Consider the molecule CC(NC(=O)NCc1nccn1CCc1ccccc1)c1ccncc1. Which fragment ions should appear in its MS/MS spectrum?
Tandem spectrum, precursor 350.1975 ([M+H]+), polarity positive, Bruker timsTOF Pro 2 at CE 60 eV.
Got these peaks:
BEGIN PEAKS
105.070 1000
185.108 616
169.077 513
81.045 376
79.054 198
103.055 196
77.039 163
117.070 143
END PEAKS
CCS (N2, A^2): 180.2
